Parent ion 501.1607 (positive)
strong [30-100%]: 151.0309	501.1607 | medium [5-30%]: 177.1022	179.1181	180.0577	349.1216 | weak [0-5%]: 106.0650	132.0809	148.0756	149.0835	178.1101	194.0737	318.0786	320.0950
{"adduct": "[M+H]+", "candidate_formulas": "C26H29ClN2O4S (-0.5 ppm), C17H31ClFN6O4PS (-0.7 ppm), C18H36Cl2F2N2O3S2 (+4.4 ppm), C26H23F3N2O5 (-5.0 ppm); 218 CHNOPSFCl formulas within 5 ppm", "formula": "C26H29ClN2O4S", "fragments": "349.1216 C17H21N2O4S+, 180.0577 C10H11ClN+, 151.0309 C9H8Cl+", "rdbe": "13", "groups": "alcohol, methoxy, tertiary amine, aniline nitrogen, sulfonamide, benzene ring, aryl chloride", "smiles": "COc1ccc(S(=O)(=O)N(CCO)c2ccccc2CN(C)CC=Cc2ccc(Cl)cc2)cc1", "name": "kn-93", "instrument": "Orbitrap ID-X", "collision_energy": "20% (normalized)"}
